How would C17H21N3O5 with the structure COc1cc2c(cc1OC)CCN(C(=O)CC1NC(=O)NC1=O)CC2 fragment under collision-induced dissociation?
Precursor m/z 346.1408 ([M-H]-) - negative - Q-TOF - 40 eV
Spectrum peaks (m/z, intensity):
# mass/charge,RA
96.0090,100.0
147.0456,99.4
303.1347,97.2
162.0659,67.5
174.0553,29.7
148.0532,26.6
97.0036,24.2
177.0907,21.4
304.1424,13.9
111.0184,13.7
288.1152,12.9
202.0855,12.6
